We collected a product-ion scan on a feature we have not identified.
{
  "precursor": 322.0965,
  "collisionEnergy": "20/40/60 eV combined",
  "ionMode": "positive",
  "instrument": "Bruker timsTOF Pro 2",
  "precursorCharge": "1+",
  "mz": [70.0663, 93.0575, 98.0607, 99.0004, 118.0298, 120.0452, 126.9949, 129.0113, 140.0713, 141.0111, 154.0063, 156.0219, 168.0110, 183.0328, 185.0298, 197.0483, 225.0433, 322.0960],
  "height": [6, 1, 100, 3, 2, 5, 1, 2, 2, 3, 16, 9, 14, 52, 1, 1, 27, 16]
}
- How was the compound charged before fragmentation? [M+H]+
- Formula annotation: C15H16ClN3O3
- Functional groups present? lactam, methoxy, benzene ring, aryl chloride
- SMILES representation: COc1c(Cl)cccc1-c1noc(CC2CCCC(=O)N2)n1
- Name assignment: 6-{[3-(3-chloro-2-methoxyphenyl)-1,2,4-oxadiazol-5-yl]methyl}piperidin-2-one
